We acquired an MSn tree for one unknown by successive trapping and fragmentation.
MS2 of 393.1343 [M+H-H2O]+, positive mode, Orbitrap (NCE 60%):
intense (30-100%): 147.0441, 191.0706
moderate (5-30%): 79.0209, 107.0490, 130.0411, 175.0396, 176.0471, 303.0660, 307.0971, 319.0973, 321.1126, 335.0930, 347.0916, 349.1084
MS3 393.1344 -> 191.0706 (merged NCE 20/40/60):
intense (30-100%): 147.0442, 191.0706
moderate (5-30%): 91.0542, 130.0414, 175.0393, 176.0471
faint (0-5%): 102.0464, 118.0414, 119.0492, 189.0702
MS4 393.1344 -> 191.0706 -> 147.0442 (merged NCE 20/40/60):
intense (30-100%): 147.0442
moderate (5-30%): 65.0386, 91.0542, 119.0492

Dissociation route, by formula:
C23H21O6+ -(C12H10O3)-> C11H11O3+ -(C2H4O)-> C9H7O2+
Question: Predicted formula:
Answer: C23H22O7
Question: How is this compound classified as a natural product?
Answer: Shikimates and Phenylpropanoids; Isoflavonoids
Question: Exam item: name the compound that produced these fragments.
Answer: Sarcolobine
Question: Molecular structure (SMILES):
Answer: COc1cc2c(cc1OC)C1(O)C(=O)c3ccc4c(c3OC1CO2)C1C(O4)C1(C)C
